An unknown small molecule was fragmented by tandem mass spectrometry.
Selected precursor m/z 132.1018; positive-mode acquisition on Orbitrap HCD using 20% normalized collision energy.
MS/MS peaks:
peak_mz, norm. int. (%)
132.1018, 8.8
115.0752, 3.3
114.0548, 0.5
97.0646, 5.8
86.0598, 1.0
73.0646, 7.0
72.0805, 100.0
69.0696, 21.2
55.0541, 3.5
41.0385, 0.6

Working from [M+H]+: M = 132.1018 - 1.0073 = 131.0945 Da.
The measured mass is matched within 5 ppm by C6H13NO2 alone (-0.8 ppm, RDBE 1).
Main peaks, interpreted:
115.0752 C6H11O2+, loss of ammonia (H3N)
97.0646 C6H9O+, loss of H5NO
73.0646 C4H9O+, loss of C2H5NO
72.0805 C4H10N+, loss of acetic acid (C2H4O2)
69.0696 C5H9+, loss of CH5NO2
55.0541 C4H7+, loss of C2H7NO2
The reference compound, CC(C)C(N)CC(=O)O, has the formula C6H13NO2.
